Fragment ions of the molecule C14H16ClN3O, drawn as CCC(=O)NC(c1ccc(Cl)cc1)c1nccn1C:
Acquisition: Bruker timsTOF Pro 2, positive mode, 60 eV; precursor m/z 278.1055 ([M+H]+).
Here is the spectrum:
101.039 | 5; 102.046 | 4; 128.050 | 7; 129.055 | 4; 155.061 | 100 C10H7N2+
169.077 | 9 C11H9N2+; 170.085 | 41 C11H10N2+
